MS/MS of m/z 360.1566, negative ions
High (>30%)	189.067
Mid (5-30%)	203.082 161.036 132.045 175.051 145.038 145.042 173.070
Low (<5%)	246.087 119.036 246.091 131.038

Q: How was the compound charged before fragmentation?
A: [M-H]-
Q: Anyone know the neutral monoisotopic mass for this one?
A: 361.1638
Q: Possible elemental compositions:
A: C18H23N3O5 (+0.3 ppm), C16H28NO6P (-4.3 ppm), C11H20FN9O4 (+4.6 ppm), C12H21F2N9S (+8.3 ppm); 65 CHNOPSFCl formulas within 10 ppm
Q: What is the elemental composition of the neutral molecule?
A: C18H23N3O5
Q: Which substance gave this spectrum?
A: propan-2-yl 3-[2-(3-ethyl-2,4-dioxo-1,2,3,4-tetrahydroquinazolin-1-yl)acetamido]propanoate
Q: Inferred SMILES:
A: CCn1c(=O)c2ccccc2n(CC(=O)NCCC(=O)OC(C)C)c1=O
Q: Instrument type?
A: Bruker timsTOF Pro 2
Q: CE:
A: 40 eV
Q: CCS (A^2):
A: 186.2
